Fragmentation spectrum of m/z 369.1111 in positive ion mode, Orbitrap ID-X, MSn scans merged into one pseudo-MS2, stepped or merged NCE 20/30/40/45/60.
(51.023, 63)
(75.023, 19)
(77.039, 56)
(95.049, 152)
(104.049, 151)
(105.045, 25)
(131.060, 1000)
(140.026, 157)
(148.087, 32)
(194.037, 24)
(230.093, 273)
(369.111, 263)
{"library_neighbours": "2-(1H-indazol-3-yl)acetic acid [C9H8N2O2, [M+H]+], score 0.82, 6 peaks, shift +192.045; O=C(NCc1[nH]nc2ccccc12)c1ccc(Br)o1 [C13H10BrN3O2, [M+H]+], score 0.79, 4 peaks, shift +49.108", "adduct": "[M+H]+", "candidate_formulas": "C19H17ClN4O2 (-0.5 ppm), C14H22FO8P (+0.5 ppm), C25H17FS (+0.9 ppm), C12H16F4N6OS (-1.1 ppm), C11H23F2O9P (-2.6 ppm); 68 CHNOPSFCl formulas within 5 ppm", "formula": "C19H17ClN4O2", "fragments": "230.093 C12H12N3O2+, 140.026 C7H7ClN+, 131.060 C8H7N2+, 104.049 C7H6N+, 51.023 C4H3+", "smiles": "O=C(NCc1nc2ccccc2[nH]1)C1CC(=O)N(c2ccc(Cl)cc2)C1"}
